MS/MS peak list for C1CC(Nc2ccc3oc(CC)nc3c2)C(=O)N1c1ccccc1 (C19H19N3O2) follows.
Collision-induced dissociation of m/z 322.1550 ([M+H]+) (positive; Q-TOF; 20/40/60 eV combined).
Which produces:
peaks = [(106.0660, 21), (107.0455, 6), (108.0450, 3), (146.0616, 4), (160.0752, 6), (161.0732, 14), (162.0797, 26), (174.0689, 4), (189.1034, 47), (229.0981, 4), (322.1567, 100)]
CCS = 185.7
